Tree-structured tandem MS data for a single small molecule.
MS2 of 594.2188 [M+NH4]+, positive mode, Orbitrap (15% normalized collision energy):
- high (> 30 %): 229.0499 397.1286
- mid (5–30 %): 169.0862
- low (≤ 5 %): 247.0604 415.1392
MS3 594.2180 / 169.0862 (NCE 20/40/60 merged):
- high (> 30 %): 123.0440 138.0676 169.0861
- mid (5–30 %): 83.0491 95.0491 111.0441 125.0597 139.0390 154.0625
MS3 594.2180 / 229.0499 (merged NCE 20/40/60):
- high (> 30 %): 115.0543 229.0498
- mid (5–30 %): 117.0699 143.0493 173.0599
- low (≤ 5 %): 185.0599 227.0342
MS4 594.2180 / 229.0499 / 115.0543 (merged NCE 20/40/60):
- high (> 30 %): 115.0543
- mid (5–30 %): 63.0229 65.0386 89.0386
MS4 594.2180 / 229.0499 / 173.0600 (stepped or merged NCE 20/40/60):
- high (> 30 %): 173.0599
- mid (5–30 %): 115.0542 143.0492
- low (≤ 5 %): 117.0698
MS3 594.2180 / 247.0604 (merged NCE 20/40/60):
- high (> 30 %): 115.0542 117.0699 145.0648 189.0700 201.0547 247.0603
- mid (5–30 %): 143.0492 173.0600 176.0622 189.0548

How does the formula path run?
C28H36NO13+, minus C19H23NO10 gives C9H13O3+
C28H36NO13+, minus C15H27NO9 gives C13H9O4+, minus C4H2O4 gives C9H7+
C28H36NO13+, minus C15H27NO9 gives C13H9O4+, minus C2O2 gives C11H9O2+
C28H36NO13+, minus C15H25NO8 gives C13H11O5+
{"formula": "C28H32O13", "class": "Lignans, neolignans and related compounds > Lignan lactones > Podophyllotoxins", "smiles": "COc1cc(C2c3cc4c(cc3C(OC3OC(CO)C(O)C(O)C3O)C3COC(=O)C23)OCO4)cc(OC)c1OC", "name": "Podophyllotoxin 4-O-glucoside"}
